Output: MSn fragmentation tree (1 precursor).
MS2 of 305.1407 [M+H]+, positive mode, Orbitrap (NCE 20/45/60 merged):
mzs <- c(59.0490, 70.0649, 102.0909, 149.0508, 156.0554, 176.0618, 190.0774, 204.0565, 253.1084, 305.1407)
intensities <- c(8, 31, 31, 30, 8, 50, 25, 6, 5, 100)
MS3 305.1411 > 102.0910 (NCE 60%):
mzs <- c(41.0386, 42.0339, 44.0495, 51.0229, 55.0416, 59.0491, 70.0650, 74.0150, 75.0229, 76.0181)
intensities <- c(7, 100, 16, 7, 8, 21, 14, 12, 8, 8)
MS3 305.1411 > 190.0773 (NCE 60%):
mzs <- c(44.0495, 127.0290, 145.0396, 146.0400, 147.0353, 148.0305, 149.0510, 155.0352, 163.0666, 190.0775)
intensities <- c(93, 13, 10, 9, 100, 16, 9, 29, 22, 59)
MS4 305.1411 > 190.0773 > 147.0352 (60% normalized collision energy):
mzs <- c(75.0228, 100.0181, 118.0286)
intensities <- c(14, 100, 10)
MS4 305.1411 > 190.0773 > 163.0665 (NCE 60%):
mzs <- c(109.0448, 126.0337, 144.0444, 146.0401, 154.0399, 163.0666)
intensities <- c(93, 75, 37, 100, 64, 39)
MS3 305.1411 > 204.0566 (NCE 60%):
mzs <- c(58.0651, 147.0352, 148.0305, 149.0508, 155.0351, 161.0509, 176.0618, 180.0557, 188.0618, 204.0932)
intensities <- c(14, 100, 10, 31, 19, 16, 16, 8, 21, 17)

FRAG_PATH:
C15H18FN4O2+ -(C10H6FN3O)-> C5H12NO+
C15H18FN4O2+ -(C5H9NO2)-> C10H9FN3+ -(C2H5N)-> C8H4FN2+
C15H18FN4O2+ -(C5H9NO2)-> C10H9FN3+ -(CHN)-> C9H8FN2+
C15H18FN4O2+ -(C5H11NO)-> C10H7FN3O+
Molecular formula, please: C15H17FN4O2
Suggested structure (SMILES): COCCN1CCN(c2ncnc3cccc(F)c23)CC1=O
